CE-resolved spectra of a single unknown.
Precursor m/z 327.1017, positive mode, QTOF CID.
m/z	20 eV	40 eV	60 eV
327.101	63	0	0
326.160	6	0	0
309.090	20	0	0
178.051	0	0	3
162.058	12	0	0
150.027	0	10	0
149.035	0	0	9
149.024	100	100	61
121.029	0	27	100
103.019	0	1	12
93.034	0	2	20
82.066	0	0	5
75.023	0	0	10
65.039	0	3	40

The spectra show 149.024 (C8H5O3+) as the strongest signal at low energy, with 121.029 (C7H5O2+) taking its place at high energy.
Adduct: [M+H]+
Fragments: 309.090 C14H17N2O4S+; 162.058 C6H12NO2S+; 149.024 C8H5O3+; 121.029 C7H5O2+; 103.019 C7H3O+; 93.034 C6H5O+; 65.039 C5H5+
Formula: C14H18N2O5S
Smiles: CS(=O)(=O)N1CCC(CNC(=O)c2ccc(C(=O)O)cc2)C1
